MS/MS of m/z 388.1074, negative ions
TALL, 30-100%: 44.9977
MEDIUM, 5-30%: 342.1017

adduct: [M+HCOO]-
formula: C18H18ClN3O2
fragments: 342.1017 C18H17ClN3O2-
neutral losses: CH2O2 (formic acid from the adduct) to 342.1017
smiles: O=C(CCc1cccc(Cl)c1)NCCn1cc(-c2ccoc2)cn1
instrument: Orbitrap ID-X
collision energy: NCE 15%
